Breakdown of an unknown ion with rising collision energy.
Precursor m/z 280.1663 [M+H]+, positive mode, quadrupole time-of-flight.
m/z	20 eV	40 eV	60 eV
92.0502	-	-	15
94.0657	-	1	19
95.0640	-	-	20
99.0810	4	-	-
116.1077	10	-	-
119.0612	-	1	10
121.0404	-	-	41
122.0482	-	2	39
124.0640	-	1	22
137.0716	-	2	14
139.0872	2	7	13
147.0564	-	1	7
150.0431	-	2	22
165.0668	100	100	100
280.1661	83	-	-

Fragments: 165.0668 C8H9N2O2+; 150.0431 C7H6N2O2+; 139.0872 C7H11N2O+; 137.0716 C7H9N2O+; 124.0640 C6H8N2O+; 122.0482 C6H6N2O+; 121.0404 C6H5N2O+; 119.0612 C7H7N2+
Formula: C14H21N3O3
Smiles: Cc1cc(=O)n(C)cc1NC(=O)NC(C)C1CCCO1
Name: 1-(1,4-dimethyl-6-oxo-1,6-dihydropyridin-3-yl)-3-[1-(oxolan-2-yl)ethyl]urea
